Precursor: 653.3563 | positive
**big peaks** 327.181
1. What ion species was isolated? [2M+H]+
2. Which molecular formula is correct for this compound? C18H22N4O2
3. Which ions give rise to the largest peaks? 327.181 C18H23N4O2+
4. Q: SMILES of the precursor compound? CC(=O)N1CCc2ccccc2C1CC(=O)NCc1cncn1C
5. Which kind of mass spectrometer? Bruker timsTOF Pro 2
6. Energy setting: 20 eV
7. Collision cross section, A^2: 250.5
